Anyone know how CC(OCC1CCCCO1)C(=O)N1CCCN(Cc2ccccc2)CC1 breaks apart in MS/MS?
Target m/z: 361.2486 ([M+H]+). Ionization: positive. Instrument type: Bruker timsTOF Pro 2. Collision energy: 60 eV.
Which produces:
strong (>30%): 91.0543
medium (5-30%): 79.0542 81.0697 98.0838 99.0804
weak (<5%): 65.0384 97.0763 126.0913
Ion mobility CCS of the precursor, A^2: 181.8
